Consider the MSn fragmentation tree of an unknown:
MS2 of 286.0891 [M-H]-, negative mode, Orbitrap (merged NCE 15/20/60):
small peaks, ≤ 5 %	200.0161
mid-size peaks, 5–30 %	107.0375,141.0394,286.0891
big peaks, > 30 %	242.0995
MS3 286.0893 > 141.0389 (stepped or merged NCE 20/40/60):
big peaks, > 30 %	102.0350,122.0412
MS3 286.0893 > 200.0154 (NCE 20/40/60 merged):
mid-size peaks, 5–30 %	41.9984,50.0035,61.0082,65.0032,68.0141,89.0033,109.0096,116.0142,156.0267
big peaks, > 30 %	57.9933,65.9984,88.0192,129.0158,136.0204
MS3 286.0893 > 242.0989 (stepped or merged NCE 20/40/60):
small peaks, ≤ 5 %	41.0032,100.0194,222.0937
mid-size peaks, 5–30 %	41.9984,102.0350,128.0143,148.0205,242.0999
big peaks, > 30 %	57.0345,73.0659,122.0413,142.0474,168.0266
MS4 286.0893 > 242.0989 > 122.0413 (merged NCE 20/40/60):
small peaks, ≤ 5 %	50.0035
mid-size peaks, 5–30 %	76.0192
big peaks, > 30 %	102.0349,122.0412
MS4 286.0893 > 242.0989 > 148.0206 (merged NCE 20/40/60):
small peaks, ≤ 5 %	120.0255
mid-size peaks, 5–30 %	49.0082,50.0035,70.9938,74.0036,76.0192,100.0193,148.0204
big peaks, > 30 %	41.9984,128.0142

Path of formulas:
C13H14F2NO4- -(C6H9O4)-> C7H5F2N-
C13H14F2NO4- -(CO2)-> C12H14F2NO2- -(C5H9FO2)-> C7H5FN-
C13H14F2NO4- -(CO2)-> C12H14F2NO2- -(C4H11FO)-> C8H3FNO-
1. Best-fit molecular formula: C13H15F2NO4
2. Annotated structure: CC(C)(C)OC(=O)Nc1ccc(C(F)(F)C(=O)O)cc1
